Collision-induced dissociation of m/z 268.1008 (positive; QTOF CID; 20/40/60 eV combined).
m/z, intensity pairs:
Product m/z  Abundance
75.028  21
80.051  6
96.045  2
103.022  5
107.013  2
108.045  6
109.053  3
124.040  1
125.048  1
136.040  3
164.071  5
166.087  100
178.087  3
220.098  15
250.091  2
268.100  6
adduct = [M+H]+
neutral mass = 267.0929
neutral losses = CH4S (methanethiol) to 220.098
formula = C13H17NO3S
groups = amide, thioether, benzene ring
smiles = C1CCOc2ccc(NC(=O)CCSC)cc2O1
